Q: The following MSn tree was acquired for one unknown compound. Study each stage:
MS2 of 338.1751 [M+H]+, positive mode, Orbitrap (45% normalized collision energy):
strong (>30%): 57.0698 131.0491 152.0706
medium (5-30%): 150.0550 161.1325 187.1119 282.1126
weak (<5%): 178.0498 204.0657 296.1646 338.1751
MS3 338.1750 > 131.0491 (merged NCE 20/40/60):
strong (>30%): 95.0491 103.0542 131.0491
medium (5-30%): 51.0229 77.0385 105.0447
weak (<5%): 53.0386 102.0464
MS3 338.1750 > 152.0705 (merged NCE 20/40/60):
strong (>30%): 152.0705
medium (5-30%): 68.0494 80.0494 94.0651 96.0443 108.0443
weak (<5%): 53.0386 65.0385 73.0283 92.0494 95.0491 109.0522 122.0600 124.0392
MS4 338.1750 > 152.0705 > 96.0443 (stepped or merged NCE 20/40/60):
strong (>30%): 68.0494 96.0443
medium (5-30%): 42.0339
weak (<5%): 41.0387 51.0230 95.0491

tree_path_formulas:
C21H24NO3+ -(C12H17NO2)-> C9H7O+
C21H24NO3+ -(C13H14O)-> C8H10NO2+ -(C3H4O)-> C5H6NO+
1. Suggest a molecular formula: C21H23NO3
2. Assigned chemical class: Cinnamic acid amides
3. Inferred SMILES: CC(C)(C)c1ccc(C=CC(=O)Nc2ccc3c(c2)OCCO3)cc1
